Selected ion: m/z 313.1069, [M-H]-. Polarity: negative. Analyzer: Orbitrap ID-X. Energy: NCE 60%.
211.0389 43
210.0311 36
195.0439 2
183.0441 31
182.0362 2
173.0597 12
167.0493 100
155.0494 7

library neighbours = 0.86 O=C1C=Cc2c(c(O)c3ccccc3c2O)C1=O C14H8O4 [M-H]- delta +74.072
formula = C18H18O5
precursor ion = C18H17O5-
smiles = CCOc1ccc(C(=O)c2ccccc2C(=O)O)cc1OCC
